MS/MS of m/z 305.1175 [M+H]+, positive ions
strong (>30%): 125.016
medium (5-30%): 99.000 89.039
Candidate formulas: C15H17ClN4O (+3.7 ppm), C15H25ClS2 (+5.3 ppm), C8H11F3N10 (-5.9 ppm); 50 CHNOPSFCl formulas within 10 ppm
Molecular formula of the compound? C15H17ClN4O
Which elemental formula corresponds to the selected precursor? C15H18ClN4O+
Proposed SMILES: O=C(c1cnn(Cc2ccccc2Cl)c1)N1CCNCC1
MS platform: Bruker timsTOF Pro 2
CE: 60 eV
